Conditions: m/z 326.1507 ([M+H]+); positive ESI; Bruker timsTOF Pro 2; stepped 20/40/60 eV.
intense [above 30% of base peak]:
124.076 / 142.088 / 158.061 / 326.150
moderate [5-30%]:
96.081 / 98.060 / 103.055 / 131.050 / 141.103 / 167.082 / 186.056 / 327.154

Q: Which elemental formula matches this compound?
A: C18H19N3O3
Q: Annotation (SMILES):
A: O=C(Cc1cc2ccccc2c(=O)[nH]1)N1CC(N2CCCC2=O)C1
